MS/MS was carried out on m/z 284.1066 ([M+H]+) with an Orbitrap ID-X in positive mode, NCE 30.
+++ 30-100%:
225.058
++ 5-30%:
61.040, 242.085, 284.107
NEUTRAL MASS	283.0991
FORMULA	C12H17N3O3S
CLASS	Lipids and lipid-like molecules > Prenol lipids > Monoterpenoids
GROUPS	sulfone, guanidine, benzene ring
SMILES	CC(C)c1ccc(C(=O)N=C(N)N)cc1S(C)(=O)=O
NAME	N-carbamimidoyl-3-methylsulfonyl-4-propan-2-ylbenzamide
